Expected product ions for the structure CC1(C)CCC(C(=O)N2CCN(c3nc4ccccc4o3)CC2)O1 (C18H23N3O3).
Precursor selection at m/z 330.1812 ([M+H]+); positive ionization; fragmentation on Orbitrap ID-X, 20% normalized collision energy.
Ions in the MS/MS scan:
large: 330.181 | medium: 81.070, 99.080, 141.139, 204.113
